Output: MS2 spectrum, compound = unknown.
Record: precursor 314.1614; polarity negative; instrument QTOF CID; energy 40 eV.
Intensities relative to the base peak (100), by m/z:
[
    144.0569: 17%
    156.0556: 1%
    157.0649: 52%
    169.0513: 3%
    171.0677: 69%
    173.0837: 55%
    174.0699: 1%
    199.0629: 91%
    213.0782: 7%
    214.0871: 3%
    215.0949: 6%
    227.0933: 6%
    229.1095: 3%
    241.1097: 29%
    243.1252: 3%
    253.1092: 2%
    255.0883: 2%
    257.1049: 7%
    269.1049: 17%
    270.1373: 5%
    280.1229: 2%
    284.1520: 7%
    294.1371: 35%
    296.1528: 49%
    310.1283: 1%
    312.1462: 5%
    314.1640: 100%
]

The [M-H]- assignment implies a neutral mass of 314.1614 + 1.0073 = 315.1687 Da.
The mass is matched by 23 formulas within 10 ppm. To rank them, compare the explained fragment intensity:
C16H21N5O2 -2.7 ppm, 92%
C13H27F2NO3S +2.2 ppm, 70%
C15H25NO6 +1.6 ppm, 64%
Note: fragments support C16H21N5O2 best. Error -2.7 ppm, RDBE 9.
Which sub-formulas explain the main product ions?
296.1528 C16H18N5O-, loss of water (H2O)
269.1049 C14H13N4O2-, loss of C2H7N
257.1049 C13H13N4O2-, loss of C3H7N
241.1097 C13H13N4O-, loss of C3H7NO
199.0629 C10H7N4O-, loss of C6H13NO
173.0837 C9H9N4-, loss of C7H11NO2
171.0677 C9H7N4-, loss of C7H13NO2
157.0649 C11H9O-, loss of C5H11N5O
144.0569 C8H6N3-, loss of C8H14N2O2
Fragment-to-structure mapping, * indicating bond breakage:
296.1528 *C1CN(C)CC1CC(=O)NCc1cccc(-c2nnc[nH]2)c1
257.1049 *C(O)C(*)CC(=O)NCc1cccc(-c2nnc[nH]2)c1
241.1097 *CC(*)CC(=O)NCc1cccc(-c2nnc[nH]2)c1
199.0629 *C(=O)NCc1cccc(-c2nnc[nH]2)c1
Pretty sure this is CN1CC(O)C(CC(=O)NCc2cccc(-c3nnc[nH]3)c2)C1 - formula checks out as C16H21N5O2.
